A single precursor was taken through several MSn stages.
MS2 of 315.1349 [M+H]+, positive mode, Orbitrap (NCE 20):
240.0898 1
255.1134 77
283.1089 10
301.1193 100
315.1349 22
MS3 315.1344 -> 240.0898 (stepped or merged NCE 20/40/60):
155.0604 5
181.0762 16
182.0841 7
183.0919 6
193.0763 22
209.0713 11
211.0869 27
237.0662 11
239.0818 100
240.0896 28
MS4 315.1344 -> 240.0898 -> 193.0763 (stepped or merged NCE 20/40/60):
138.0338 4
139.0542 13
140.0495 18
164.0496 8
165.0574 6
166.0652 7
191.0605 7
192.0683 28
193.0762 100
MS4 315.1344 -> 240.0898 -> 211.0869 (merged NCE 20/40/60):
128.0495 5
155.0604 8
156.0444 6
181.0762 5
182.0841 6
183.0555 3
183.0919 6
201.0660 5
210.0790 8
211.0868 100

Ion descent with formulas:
C17H19N2O4+ -(C3H7O2)-> C14H12N2O2+ -(CH3O2)-> C13H9N2+
C17H19N2O4+ -(C3H7O2)-> C14H12N2O2+ -(CHO)-> C13H11N2O+
Composition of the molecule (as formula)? C17H18N2O4
What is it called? DMCM
In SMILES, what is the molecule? COc1cc2[nH]c3cnc(C(=O)OC)c(CC)c3c2cc1OC
